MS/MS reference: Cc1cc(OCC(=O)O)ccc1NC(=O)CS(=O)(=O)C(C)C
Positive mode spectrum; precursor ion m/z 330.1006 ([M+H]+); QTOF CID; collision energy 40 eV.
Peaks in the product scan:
93.0580:7 106.0658:3 108.0813:12 118.0657:4 119.0501:2 121.0530:4 122.0605:22 134.0605:4 136.0760:12 146.0605:19 162.0556:10 164.0711:51 179.0710:3 180.0661:100 182.0816:23 205.0740:10 208.0613:5 223.0845:6
